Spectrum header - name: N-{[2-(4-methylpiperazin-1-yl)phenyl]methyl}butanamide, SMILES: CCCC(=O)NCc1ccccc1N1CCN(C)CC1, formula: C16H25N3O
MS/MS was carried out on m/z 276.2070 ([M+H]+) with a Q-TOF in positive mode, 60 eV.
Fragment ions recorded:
strong: m/z 91.0546; 117.0575; 118.0657; 130.0657; 131.0708
medium: m/z 77.0393; 104.0500; 105.0704; 120.0812; 132.0804; 144.0811; 145.0765; 146.0970; 159.0924; 173.1079; 174.1156
Collision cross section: 163.3
